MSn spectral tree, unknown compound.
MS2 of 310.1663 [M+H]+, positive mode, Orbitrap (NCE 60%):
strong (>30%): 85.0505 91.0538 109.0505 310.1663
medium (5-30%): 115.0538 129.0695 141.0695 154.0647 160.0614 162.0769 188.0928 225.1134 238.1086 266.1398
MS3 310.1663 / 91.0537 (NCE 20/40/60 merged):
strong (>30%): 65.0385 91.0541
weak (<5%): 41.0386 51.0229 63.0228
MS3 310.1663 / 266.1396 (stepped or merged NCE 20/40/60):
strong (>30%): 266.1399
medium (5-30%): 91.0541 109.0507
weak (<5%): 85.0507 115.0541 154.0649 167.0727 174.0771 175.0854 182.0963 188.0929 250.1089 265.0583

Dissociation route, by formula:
C17H20N5O+, minus C10H13N5O gives C7H7+
C17H20N5O+, minus C2H4O gives C15H16N5+
1. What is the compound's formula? C17H19N5O
2. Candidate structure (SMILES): Cc1nc2ncnn2c(N2CCOCC2)c1Cc1ccccc1
